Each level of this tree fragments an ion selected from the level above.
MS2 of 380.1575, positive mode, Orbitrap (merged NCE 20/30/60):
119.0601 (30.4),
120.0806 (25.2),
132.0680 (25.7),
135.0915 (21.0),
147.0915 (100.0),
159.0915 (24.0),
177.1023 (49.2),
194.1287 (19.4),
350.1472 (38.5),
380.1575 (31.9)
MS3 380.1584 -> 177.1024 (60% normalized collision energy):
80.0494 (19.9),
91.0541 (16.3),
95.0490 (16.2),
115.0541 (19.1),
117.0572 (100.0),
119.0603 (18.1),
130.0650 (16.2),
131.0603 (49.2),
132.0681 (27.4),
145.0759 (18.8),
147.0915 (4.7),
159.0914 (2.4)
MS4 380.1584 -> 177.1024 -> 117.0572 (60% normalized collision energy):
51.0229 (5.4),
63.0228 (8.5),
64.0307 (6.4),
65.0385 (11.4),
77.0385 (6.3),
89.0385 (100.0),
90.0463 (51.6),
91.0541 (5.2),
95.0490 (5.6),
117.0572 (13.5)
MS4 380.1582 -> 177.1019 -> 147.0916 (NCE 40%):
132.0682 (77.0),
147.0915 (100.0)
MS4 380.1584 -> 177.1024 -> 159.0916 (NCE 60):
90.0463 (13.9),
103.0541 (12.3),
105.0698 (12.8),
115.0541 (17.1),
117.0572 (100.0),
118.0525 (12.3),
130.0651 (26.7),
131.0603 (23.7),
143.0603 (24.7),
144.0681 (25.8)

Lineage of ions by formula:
C19H21F3N3O2+ -(C9H8F3NO)-> C10H13N2O+ -(C2H6NO)-> C8H7N+
C19H21F3N3O2+ -(C9H8F3NO)-> C10H13N2O+ -(CH2O)-> C9H11N2+
C19H21F3N3O2+ -(C9H8F3NO)-> C10H13N2O+ -(H2O)-> C10H11N2+
- What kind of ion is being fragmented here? [M+H]+
- What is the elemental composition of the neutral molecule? C19H20F3N3O2
- Structure, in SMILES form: O=C(Cc1ccc(C(F)(F)F)cc1)N1CCc2[nH]cnc2C12CCOCC2
